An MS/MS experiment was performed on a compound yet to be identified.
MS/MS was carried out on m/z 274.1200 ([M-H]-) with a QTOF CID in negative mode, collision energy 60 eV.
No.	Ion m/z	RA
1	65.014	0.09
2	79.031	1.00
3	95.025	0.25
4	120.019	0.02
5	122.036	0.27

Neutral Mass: 275.1270
Precursor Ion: C14H16N3O3-
Fragments: 122.036 C5H4N3O-, 95.025 C4H3N2O-, 79.031 C4H3N2-
Formula: C14H17N3O3
Rdbe: 8
Groups: carboxylic acid; amide
Smiles: C=CCC1(NC(=O)c2cnc(C(=O)O)cn2)CCCC1
